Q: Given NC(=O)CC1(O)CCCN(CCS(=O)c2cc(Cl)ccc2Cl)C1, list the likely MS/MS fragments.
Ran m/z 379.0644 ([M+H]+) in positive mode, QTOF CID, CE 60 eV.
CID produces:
126.092   25, 123.061   29, 122.097   43, 110.062   20, 100.077   100, 97.005   4, 96.083   31, 79.056   17.
Ion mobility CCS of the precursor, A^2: 183.4
